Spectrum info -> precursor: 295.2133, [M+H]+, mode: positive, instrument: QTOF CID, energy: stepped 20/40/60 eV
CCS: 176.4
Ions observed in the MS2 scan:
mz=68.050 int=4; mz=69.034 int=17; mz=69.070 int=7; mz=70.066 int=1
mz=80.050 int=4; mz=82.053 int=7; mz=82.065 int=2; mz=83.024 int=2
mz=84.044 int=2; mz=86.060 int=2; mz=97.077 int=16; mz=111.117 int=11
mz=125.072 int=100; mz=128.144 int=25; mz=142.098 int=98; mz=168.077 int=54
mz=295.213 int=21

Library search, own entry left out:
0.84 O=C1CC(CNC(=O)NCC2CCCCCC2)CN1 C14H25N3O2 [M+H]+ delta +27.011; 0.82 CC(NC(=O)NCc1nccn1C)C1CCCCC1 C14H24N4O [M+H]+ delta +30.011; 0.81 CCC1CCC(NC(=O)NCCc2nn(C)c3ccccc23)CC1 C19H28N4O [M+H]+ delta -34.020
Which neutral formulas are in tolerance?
C15H26N4O2 (+1.5 ppm), C13H31N2O3P (-4.1 ppm), C10H27ClN8 (+4.4 ppm), C8H23FN10O (+6.8 ppm), C12H30N4O2S (-9.9 ppm); 10 CHNOPSFCl formulas within 10 ppm
Anyone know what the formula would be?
C15H26N4O2
Looking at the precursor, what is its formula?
C15H27N4O2+
Label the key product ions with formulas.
168.077 C7H10N3O2+, 142.098 C6H12N3O+, 125.072 C6H9N2O+
Top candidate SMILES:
CCC1(CNC(=O)NCCCc2nc(C)no2)CCCC1
